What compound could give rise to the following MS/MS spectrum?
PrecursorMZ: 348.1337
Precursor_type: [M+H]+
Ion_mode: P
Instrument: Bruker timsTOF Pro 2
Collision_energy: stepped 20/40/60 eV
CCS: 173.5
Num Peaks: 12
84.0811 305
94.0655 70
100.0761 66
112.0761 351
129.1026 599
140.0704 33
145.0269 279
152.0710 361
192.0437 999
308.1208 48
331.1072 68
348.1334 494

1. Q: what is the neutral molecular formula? C15H17F4N3O2
2. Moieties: amide; aniline nitrogen; benzene ring; piperidine; trifluoromethyl; aryl fluoride
3. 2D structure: NC(=O)C1CCCN(C(=O)CNc2cc(C(F)(F)F)ccc2F)C1
